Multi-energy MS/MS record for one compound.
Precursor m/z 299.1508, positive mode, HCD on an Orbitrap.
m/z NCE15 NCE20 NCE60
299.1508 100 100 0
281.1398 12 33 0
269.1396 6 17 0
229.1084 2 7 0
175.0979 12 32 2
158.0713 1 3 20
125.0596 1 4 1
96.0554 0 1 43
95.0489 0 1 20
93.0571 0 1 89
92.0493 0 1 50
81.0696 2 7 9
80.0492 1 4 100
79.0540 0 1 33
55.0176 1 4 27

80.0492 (C5H6N+) becomes the base peak at high energy, while 299.1508 (C16H19N4O2+) holds that role at low energy.
{"adduct": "[M+H]+", "fragments": "281.1398 C16H17N4O+, 269.1396 C15H17N4O+, 175.0979 C9H11N4+, 158.0713 C9H8N3+, 96.0554 C4H6N3+, 95.0489 C6H7O+, 93.0571 C6H7N+, 92.0493 C6H6N+", "formula": "C16H18N4O2", "smiles": "O=C(Nc1cnn(Cc2ccncc2)c1)C1CC12CCOC2"}
